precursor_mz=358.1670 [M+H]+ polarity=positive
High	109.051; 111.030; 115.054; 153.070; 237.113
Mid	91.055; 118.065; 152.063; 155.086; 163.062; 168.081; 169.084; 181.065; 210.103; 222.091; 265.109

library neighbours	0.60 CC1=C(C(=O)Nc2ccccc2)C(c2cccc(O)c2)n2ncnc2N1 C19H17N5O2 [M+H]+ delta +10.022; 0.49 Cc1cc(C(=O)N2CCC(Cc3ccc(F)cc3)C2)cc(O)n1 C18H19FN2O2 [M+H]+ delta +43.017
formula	C21H19N5O
fragments	237.113 C14H13N4+; 153.070 C12H9+; 115.054 C9H7+
groups	amide, benzene ring
smiles	CC1=C(C(=O)Nc2ccccc2)C(C=Cc2ccccc2)n2ncnc2N1
instrument	Bruker timsTOF Pro 2
collision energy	40 eV
ccs	196.0
